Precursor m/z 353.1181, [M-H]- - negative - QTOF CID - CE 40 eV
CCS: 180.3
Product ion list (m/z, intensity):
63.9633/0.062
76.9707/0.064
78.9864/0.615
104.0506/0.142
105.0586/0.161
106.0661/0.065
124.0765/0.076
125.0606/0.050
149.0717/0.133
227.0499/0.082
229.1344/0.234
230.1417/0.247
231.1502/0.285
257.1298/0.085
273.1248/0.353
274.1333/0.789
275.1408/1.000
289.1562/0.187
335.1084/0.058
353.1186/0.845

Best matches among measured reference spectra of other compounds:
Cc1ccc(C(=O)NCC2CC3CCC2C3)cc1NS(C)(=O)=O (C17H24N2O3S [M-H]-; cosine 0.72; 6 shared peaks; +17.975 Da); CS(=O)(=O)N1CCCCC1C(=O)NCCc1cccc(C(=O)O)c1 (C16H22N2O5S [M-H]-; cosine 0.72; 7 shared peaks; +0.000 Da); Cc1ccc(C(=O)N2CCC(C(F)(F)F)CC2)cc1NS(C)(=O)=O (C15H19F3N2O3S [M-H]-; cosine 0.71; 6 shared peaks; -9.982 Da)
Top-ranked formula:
C16H22N2O5S
Which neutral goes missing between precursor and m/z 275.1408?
CH2O2S
Output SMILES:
N(C(=O)c1ccc(C)c(NS(C)(=O)=O)c1)C1CCC(C(=O)O)CC1
